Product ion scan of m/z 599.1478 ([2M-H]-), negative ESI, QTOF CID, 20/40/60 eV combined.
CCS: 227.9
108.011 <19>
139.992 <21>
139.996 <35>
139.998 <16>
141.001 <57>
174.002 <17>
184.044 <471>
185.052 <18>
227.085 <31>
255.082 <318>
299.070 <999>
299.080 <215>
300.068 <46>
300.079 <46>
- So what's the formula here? C12H16N2O5S
- Write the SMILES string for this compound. CN(C)S(=O)(=O)c1ccc(C(=O)NC(C)C(=O)O)cc1
- Compound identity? 2-{[4-(dimethylsulfamoyl)phenyl]formamido}propanoic acid
